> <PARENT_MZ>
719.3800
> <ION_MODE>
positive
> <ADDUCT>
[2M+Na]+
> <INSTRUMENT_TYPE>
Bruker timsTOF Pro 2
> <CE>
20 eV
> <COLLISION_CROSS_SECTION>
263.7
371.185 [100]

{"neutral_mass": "348.1950", "formula": "C21H24N4O", "precursor_ion": "C42H48N8NaO2+"}
